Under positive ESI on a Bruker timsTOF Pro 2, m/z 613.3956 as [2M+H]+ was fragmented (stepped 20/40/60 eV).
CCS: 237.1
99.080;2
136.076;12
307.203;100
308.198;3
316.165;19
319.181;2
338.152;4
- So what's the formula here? C17H26N2O3
- What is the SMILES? CCC1CN(C(=O)c2cc[nH]c2C(C)C)CC2(CCOC2)O1
